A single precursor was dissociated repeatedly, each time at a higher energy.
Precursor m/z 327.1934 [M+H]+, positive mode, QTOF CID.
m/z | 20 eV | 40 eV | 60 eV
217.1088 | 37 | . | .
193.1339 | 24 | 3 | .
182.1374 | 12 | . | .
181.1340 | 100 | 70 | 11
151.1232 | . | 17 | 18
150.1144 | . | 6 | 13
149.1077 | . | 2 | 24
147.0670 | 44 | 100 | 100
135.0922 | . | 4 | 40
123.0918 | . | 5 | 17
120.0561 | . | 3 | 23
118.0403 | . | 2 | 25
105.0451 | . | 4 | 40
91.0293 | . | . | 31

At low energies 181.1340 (C10H17N2O+) dominates the spectrum; 147.0670 (C7H7N4+) does so at high energies.
{"formula": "C17H22N6O", "smiles": "Cn1nc(C)c(C2OCCC2CNc2nc(C)cc(C#N)n2)c1C"}
